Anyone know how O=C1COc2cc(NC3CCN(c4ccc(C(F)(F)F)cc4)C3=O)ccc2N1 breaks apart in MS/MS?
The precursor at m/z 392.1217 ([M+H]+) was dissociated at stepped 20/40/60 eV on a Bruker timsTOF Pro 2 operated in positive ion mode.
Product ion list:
mz=164.0589 int=100
mz=191.0823 int=36
mz=392.1229 int=30 C19H17F3N3O3+
mz=174.0534 int=24 C8H7F3N+
mz=136.0638 int=20
mz=135.0563 int=18
mz=231.0774 int=7 C12H11N2O3+
mz=108.0691 int=3
